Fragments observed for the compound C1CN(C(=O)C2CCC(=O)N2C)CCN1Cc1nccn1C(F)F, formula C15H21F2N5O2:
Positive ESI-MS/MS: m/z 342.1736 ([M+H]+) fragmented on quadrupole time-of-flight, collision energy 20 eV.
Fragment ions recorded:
strong (>30%): 224.1400 [C11H18N3O2+] 342.1749 [C15H22F2N5O2+]
medium (5-30%): 98.0608 [C5H8NO+] 217.1268 [C9H15F2N4+]
weak (<5%): 99.0925 [C5H11N2+]
